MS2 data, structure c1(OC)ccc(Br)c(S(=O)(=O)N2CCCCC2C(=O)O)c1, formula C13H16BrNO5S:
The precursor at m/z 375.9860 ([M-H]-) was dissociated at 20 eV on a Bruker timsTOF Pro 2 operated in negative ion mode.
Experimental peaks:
- Intermediate (5 to 30%): 142.8811 78.9196 [Br-]
- Dominant (over 30%): 375.9869 [C13H15BrNO5S-] 248.9231 [C7H6BrO3S-]
